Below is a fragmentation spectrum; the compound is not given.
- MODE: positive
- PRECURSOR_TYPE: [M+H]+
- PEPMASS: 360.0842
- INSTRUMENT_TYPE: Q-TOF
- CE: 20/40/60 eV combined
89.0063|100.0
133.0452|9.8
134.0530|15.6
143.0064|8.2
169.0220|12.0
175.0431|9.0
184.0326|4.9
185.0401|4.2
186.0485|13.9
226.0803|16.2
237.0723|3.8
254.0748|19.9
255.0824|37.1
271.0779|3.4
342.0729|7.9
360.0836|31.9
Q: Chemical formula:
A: C16H19ClFNO3S
Q: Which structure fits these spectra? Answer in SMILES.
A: c1ccc(Cl)c(C2CC2NC(=O)C(C)(C)S(=O)(=O)C2CC2)c1F
